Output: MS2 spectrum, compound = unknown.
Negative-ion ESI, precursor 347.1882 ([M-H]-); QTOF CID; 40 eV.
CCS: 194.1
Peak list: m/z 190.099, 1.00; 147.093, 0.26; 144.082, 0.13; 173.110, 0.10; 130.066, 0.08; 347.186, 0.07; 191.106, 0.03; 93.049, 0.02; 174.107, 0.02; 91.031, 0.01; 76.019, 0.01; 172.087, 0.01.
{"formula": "C21H24N4O", "groups": "amide; benzene ring; pyridine; indole", "smiles": "Cc1cccc2c(CCNC(=O)c3ccc(NCC4CC4)nc3)c[nH]c12", "name": "6-[(cyclopropylmethyl)amino]-N-[2-(7-methyl-1H-indol-3-yl)ethyl]pyridine-3-carboxamide"}
